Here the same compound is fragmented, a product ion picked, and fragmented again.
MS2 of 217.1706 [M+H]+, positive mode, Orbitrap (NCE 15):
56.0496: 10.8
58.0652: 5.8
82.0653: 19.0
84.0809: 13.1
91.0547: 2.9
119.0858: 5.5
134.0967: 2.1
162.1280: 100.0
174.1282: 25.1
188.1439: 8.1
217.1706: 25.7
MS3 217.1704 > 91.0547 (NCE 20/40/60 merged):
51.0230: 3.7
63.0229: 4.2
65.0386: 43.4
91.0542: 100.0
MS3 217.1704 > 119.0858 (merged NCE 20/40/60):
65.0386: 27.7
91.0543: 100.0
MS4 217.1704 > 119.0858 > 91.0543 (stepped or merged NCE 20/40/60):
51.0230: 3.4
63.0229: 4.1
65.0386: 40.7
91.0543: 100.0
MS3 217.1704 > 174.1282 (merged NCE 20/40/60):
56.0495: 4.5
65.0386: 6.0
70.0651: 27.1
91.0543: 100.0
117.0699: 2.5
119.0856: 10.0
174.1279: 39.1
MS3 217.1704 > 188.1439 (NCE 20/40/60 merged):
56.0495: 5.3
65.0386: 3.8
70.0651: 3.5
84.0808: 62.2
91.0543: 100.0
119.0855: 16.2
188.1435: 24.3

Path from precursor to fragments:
C14H21N2+ -(C7H14N2)-> C7H7+
C14H21N2+ -(C5H10N2)-> C9H11+ -(C2H4)-> C7H7+
C14H21N2+ -(C2H5N)-> C12H16N+
C14H21N2+ -(CH3N)-> C13H18N+
1. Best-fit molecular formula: C14H20N2
2. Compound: GSK-LSD1
3. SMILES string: c1ccc(C2CC2NC2CCNCC2)cc1
